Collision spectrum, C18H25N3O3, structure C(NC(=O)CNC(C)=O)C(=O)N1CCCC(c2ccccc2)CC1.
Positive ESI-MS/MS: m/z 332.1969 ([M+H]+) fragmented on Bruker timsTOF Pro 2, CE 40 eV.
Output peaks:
# W [≤ 5 %]
91.0548 [C7H7+] 98.0966 [C6H12N+] 117.0705 [C9H9+] 131.0860 [C10H11+] 139.0505 [C6H7N2O2+] 216.1390 [C14H18NO+] 273.1604 [C16H21N2O2+]
# M [5–30 %]
100.0399 [C4H6NO2+] 233.1656 [C14H21N2O+]
# S [> 30 %]
176.1438 [C12H18N+]
Collision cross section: 178.4
